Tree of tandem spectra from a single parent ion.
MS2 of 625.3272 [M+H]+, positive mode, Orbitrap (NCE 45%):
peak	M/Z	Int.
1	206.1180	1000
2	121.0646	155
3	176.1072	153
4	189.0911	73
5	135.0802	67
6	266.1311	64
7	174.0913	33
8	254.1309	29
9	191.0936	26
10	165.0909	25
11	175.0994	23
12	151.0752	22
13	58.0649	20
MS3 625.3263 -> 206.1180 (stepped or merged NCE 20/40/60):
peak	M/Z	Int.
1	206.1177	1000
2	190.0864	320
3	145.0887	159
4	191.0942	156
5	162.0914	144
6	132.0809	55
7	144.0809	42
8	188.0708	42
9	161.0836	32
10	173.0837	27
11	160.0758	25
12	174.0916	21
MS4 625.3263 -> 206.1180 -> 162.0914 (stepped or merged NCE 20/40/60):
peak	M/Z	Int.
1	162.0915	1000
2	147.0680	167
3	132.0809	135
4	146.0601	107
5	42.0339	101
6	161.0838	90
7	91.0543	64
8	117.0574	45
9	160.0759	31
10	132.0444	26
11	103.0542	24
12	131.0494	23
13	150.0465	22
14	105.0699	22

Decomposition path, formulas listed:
C38H45N2O6+ -(C26H29NO4)-> C12H16NO2+ -(C2H4O)-> C10H12NO+
1. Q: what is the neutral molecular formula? C38H44N2O6
2. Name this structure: Neferine
3. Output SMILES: COc1ccc(CC2c3cc(Oc4cc(CC5c6cc(OC)c(OC)cc6CCN5C)ccc4O)c(OC)cc3CCN2C)cc1
4. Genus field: Nelumbo
